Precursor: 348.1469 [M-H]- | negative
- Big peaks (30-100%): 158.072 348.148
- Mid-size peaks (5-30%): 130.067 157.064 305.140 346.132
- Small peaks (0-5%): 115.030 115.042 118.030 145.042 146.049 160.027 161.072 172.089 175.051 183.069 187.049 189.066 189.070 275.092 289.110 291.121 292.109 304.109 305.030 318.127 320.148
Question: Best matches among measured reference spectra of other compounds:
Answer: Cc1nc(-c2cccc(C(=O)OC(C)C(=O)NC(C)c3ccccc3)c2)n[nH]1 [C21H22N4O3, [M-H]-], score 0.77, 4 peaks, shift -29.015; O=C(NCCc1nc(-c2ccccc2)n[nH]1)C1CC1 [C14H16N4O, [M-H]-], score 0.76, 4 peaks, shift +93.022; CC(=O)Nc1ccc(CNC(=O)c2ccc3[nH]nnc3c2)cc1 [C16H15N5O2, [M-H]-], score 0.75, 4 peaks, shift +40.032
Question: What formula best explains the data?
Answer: C19H19N5O2
Question: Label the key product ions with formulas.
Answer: 158.072 C9H8N3-; 130.067 C9H8N-; 115.042 C8H5N-
Question: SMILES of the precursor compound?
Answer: Cc1nc(-c2cccc(C(=O)Nc3cccc(C(=O)N(C)C)c3)c2)n[nH]1
Question: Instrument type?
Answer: Bruker timsTOF Pro 2
Question: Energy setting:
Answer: 40 eV
Question: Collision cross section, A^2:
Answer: 198.3
